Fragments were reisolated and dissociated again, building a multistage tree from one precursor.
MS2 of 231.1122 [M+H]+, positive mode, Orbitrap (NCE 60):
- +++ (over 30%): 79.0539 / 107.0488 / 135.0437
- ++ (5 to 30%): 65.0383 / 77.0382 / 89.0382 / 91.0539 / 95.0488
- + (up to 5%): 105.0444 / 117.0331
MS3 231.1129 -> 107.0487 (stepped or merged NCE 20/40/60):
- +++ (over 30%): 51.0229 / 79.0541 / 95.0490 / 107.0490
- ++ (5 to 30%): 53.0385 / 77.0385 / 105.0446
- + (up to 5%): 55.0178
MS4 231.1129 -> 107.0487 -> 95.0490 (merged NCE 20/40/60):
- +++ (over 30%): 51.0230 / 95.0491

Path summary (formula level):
C13H15N2O2+ -(C6H8N2O)-> C7H7O+ -(C)-> C6H7O+
Write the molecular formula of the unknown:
C13H14N2O2
Write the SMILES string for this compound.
Cc1cc(C)n(Cc2cccc(C(=O)O)c2)n1
